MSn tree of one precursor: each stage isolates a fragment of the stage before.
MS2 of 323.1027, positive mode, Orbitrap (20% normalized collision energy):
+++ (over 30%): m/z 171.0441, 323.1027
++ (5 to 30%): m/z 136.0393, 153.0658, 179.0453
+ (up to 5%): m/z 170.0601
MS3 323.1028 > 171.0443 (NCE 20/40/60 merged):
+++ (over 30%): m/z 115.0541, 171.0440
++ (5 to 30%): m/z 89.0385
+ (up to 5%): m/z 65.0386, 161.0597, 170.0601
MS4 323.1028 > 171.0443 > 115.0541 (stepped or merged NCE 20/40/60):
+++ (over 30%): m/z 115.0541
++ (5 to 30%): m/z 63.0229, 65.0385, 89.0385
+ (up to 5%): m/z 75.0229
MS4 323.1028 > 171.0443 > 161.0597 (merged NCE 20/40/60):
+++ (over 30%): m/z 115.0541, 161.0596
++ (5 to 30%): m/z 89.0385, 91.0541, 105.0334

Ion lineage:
C18H15N2O4+ -(C7H8N2O2)-> C11H7O2+ -(C2O2)-> C9H7+
Adduct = [M+H]+
Formula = C18H14N2O4
Class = Benzenoids > Naphthalenes > Naphthalenecarboxylic acids and derivatives
Name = Dynasore
Smiles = O=C(NN=Cc1ccc(O)c(O)c1)c1cc2ccccc2cc1O
